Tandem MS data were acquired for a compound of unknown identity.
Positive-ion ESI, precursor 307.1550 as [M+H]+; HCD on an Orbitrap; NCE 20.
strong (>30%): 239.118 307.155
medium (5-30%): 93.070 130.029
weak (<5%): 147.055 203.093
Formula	C18H18N4O
Groups	amide, nitrile, benzene ring, piperidine, pyrrolidine, pyrazole
Smiles	N#Cc1cccc(C(=O)N2C3CCC2CC(n2cccn2)C3)c1
